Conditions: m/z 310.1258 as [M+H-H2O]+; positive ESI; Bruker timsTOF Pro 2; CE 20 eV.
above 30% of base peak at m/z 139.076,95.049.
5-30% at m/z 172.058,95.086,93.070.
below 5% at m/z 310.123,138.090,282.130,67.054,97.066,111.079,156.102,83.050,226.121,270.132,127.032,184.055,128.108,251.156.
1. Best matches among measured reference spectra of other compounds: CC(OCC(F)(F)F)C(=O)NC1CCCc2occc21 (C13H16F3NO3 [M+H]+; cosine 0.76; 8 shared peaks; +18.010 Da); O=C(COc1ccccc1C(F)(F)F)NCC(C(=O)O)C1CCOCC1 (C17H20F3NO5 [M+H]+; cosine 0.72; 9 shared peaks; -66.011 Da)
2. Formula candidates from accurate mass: C16H19F2NO4 (+2.7 ppm), C16H23Cl2N3 (+6.7 ppm), C15H17N7S (+7.6 ppm), C7H18F5N7S (+8.0 ppm); 46 CHNOPSFCl formulas within 10 ppm
3. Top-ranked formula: C16H19F2NO4
4. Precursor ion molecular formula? C16H18F2NO3+
5. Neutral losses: CO (carbon monoxide) to 282.130
6. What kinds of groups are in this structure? carboxylic acid; amide; benzene ring; aryl fluoride
7. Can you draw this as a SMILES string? O=C(Cc1ccc(F)cc1F)NCC(C(=O)O)C1CCOCC1
8. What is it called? 3-[2-(2,4-difluorophenyl)acetamido]-2-(oxan-4-yl)propanoic acid
